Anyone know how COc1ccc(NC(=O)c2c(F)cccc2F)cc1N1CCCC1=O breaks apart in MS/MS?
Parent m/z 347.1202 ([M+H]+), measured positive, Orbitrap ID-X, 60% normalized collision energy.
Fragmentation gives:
41.038|3 "C3H5+"
69.033|15 "C4H5O+"
130.065|3 "C9H8N+"
133.052|3 "C8H7NO+"
138.055|3
141.014|100 "C7H3F2O+"
146.060|2 "C9H8NO+"
147.068|4 "C9H9NO+"
173.071|5 "C10H9N2O+"
175.063|20 "C10H9NO2+"
190.086|6 "C11H12NO2+"
191.081|28 "C10H11N2O2+"
275.063|2 "C14H9F2N2O2+"
276.071|4 "C14H10F2N2O2+"
277.079|13 "C14H11F2N2O2+"
329.110|3 "C18H15F2N2O2+"
